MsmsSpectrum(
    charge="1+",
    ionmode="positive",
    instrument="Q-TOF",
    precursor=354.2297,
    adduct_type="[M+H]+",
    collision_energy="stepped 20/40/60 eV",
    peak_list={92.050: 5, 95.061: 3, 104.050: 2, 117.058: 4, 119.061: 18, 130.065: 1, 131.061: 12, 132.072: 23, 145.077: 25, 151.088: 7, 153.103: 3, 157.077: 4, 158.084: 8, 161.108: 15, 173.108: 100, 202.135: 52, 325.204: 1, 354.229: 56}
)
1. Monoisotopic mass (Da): 353.2216
2. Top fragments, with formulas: 202.135 C12H16N3+; 173.108 C11H13N2+; 161.108 C10H13N2+; 158.084 C10H10N2+; 151.088 C8H11N2O+; 145.077 C9H9N2+; 131.061 C8H7N2+; 119.061 C7H7N2+
3. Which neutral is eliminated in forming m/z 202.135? C8H12N2O
4. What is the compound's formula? C20H27N5O
5. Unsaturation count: 10
6. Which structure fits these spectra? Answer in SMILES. CCCn1c(CNCC2CCOC2c2ccnn2C)nc2ccccc21
